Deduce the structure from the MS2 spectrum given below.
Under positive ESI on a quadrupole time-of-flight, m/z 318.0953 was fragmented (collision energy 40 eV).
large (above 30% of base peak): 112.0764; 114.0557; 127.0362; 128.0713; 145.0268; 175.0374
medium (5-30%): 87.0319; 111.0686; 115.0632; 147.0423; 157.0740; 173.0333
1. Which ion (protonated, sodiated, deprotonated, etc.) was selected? [M+H]+
2. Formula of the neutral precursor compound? C14H14F3NO4
3. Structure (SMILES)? O=C(O)C1CCN(C(=O)COc2cccc(C(F)(F)F)c2)C1
